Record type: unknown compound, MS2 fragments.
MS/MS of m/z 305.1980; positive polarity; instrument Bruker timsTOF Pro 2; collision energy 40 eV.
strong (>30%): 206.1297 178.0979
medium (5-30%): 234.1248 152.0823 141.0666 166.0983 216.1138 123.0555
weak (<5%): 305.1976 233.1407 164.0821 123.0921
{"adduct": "[M+H]+", "formula": "C16H24N4O2", "smiles": "O=C(NCC1CC1)C1CCCN(c2nc(C)cc(OC)n2)C1"}
